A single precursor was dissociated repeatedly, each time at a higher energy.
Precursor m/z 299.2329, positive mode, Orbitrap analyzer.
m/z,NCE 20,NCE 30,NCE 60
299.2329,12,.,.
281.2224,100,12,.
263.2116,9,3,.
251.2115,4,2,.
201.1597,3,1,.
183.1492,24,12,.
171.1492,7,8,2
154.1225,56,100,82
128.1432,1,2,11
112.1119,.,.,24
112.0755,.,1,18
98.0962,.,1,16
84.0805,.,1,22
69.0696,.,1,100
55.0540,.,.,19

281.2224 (C16H29N2O2+) dominates at low energy and 69.0696 (C5H9+) at high energy.
adduct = [M+H]+
formula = C16H30N2O3
smiles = CC1(C)CCCN(C(=O)NCCC2(O)CCOCC2)CC1
